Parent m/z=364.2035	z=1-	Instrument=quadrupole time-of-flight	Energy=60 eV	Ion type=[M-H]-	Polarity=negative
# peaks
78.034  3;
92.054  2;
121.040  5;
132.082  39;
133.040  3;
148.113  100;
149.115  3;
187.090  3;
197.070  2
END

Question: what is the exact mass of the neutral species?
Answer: 365.2103
Question: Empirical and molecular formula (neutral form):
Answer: C22H27N3O2
Question: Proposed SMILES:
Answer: CC(C)(C)c1ccc(NC(=O)C2CCN(C(=O)c3ccccn3)CC2)cc1
Question: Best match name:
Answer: N-(4-tert-butylphenyl)-1-(pyridine-2-carbonyl)piperidine-4-carboxamide
